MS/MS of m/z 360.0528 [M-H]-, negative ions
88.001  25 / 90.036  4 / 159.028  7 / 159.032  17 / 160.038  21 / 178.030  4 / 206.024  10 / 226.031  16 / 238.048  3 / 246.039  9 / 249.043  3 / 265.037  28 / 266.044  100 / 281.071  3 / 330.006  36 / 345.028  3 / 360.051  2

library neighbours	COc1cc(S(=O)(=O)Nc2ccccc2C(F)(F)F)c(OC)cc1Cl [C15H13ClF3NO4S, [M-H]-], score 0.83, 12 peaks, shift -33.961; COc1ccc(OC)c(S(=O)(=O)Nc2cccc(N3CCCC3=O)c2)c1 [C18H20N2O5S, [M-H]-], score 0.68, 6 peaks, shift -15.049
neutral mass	361.0596
candidate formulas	C13H17ClFN5S2 (+0.8 ppm), C15H14F3NO4S (+1.4 ppm), C10H9F6N5O3 (-2.4 ppm), C8H18Cl2N7O3P (+4.1 ppm), C12H16Cl2F3N3O2 (+8.1 ppm); 120 CHNOPSFCl formulas within 10 ppm
formula	C15H14F3NO4S
neutral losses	CH3 (a methyl radical) to 345.028
groups	methoxy, aniline nitrogen, sulfonamide, benzene ring, trifluoromethyl
smiles	COc1ccc(OC)c(S(=O)(=O)Nc2ccccc2C(F)(F)F)c1
instrument	Bruker timsTOF Pro 2
collision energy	40 eV
ccs	170.8
